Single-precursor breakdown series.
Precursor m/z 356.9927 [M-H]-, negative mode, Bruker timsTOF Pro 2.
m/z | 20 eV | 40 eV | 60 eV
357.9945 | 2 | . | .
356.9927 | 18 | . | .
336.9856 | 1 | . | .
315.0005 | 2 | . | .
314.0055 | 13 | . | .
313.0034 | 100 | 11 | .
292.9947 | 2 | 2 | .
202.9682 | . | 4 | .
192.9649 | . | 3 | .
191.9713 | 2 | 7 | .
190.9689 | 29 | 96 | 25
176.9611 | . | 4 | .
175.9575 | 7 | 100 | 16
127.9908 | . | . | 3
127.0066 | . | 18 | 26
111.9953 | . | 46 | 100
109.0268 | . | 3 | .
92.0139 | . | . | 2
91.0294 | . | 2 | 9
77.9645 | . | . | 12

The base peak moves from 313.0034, C10H9ClF3N2O2S-, at the lowest energy to 111.9953, C5H3ClN-, at the highest.
1. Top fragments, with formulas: 313.0034 C10H9ClF3N2O2S-; 190.9689 C5H4ClN2O2S-; 175.9575 C5H3ClNO2S-; 111.9953 C5H3ClN-; 77.9645 NO2S-
2. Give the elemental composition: C11H10ClF3N2O4S
3. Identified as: (3S,4S)-1-[(5-chloropyridin-3-yl)sulfonyl]-4-(trifluoromethyl)pyrrolidine-3-carboxylic acid
4. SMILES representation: FC(F)(F)C1CN(S(=O)(=O)c2cncc(Cl)c2)CC1C(=O)O
